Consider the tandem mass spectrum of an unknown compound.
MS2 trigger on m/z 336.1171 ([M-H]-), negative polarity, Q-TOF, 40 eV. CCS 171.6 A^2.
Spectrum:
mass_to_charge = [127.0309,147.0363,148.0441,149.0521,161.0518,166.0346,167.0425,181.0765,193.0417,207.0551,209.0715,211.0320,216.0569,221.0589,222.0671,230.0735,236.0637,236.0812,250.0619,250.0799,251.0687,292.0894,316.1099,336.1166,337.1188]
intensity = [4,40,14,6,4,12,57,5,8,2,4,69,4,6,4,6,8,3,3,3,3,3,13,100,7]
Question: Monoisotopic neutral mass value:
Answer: 337.1238
Question: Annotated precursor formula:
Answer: C16H16F2N3O3-
Question: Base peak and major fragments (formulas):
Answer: 316.1099 C16H15FN3O3-; 236.0637 C11H8F2N3O-; 230.0735 C12H9FN3O-; 167.0425 C8H5F2N2-; 166.0346 C8H4F2N2-; 149.0521 C8H6FN2-; 148.0441 C8H5FN2-; 147.0363 C8H4FN2-
Question: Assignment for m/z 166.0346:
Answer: C8H4F2N2-
Question: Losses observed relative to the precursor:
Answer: FH (hydrogen fluoride) to 316.1099
Question: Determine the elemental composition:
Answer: C16H17F2N3O3
Question: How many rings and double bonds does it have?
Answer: 9
Question: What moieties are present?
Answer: amide; benzene ring; morpholine; imidazole
Question: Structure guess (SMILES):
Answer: O=C(c1cccc2[nH]c(C(F)F)nc12)N1CCOC2(CCOC2)C1
Question: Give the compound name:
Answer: 9-[2-(difluoromethyl)-1H-1,3-benzodiazole-4-carbonyl]-2,6-dioxa-9-azaspiro[4.5]decane
